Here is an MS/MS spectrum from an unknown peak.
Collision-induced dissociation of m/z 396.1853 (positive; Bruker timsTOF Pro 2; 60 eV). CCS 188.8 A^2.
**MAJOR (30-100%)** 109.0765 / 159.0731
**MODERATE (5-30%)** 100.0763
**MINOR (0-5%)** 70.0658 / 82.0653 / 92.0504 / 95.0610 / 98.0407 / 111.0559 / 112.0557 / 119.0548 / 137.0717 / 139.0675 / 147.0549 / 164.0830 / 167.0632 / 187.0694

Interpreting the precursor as [M+H]+ gives M = 396.1853 - 1.0073, i.e. 395.1780 Da.
83 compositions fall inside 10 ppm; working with C18H23F2N5O3 (+2.9 ppm; RDBE 9).
Can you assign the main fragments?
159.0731 C7H9F2N2+, loss of C11H15N3O3
109.0765 C6H9N2+, loss of C12H15F2N3O3
100.0763 C5H10NO+, loss of C13H14F2N4O2
82.0653 C5H8N+, loss of C13H16F2N4O3
Possible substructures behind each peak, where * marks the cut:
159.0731 *Cc1c(C)nn(C(F)F)c1C
109.0765 *Cc1c(C)nn(*)c1C
100.0763 *NC1(*)CCOCC1
Conclusion: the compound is Cc1nn(C(F)F)c(C)c1CC(=O)NC1(c2nc(C3CC3)no2)CCOCC1, formula C18H23F2N5O3.
Caveat: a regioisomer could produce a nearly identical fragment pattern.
